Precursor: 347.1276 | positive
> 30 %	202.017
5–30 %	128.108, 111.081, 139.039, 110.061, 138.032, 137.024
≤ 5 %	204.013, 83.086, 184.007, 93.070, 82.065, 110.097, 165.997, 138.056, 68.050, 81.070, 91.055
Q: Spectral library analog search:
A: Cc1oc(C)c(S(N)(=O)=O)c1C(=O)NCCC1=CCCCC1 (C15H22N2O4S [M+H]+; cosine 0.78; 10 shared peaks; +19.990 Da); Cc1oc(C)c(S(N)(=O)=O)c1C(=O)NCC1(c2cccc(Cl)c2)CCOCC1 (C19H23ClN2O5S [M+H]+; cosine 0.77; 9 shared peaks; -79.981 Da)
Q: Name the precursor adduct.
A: [M+H]+
Q: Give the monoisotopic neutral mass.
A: 346.1199
Q: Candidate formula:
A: C14H22N2O6S
Q: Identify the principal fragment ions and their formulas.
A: 202.017 C7H8NO4S+; 139.039 C7H7O3+; 128.108 C7H14NO+; 111.081 C7H11O+; 110.061 C6H8NO+
Q: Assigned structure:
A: o1c(C)c(C(=O)NCCC2(O)CCCOC2)c(S(N)(=O)=O)c1C
Q: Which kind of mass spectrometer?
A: Bruker timsTOF Pro 2
Q: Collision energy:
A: 40 eV
Q: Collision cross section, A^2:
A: 178.4
